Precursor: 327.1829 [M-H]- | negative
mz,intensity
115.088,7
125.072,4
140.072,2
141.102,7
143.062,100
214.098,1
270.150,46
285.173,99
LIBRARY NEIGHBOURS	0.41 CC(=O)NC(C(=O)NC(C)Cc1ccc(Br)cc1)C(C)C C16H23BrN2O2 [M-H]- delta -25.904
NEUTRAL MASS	328.1899
FORMULA	C18H24N4O2
FRAGMENTS	285.173 C16H21N4O-; 143.062 C9H7N2-; 141.102 C7H13N2O-; 125.072 C6H9N2O-; 115.088 C5H11N2O-
SMILES	n1ccn(-c2ccc(C(C)NC(=O)C(NC(C)=O)C(C)C)cc2)c1
INSTRUMENT	Bruker timsTOF Pro 2
COLLISION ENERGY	40 eV
CCS	187.8
